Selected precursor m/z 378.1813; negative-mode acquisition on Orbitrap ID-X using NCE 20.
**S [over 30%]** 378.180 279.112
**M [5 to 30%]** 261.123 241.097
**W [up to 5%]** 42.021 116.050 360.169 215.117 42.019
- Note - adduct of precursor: [M-H]-
- What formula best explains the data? C22H25N3O3
- Assigned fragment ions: 261.123 C14H17N2O3-, 241.097 C14H13N2O2-
- Functional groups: amide; methoxy; benzene ring; indole
- Proposed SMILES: COc1ccc(CNC(=O)C(NC(=O)c2cc3ccccc3[nH]2)C(C)C)cc1
- So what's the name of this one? EiM08-08769
